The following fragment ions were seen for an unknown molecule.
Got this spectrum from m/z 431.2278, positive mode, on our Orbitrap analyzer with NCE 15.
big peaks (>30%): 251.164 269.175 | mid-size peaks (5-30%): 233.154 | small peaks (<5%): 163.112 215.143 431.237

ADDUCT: [M+H]+
NEUTRAL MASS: 430.2203
PRECURSOR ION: C21H35O9+
FORMULA: C21H34O9
CLASS: Lipids and lipid-like molecules > Prenol lipids > Terpene glycosides
NP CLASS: Terpenoids > Sesquiterpenoids
GROUPS: ketone; alcohol; glycoside
SMILES: OC1C(O)C(CO)OC(OC2CC(C)C3CC(=O)C(C)=C3CC2(O)C(C)(C)O)C1O
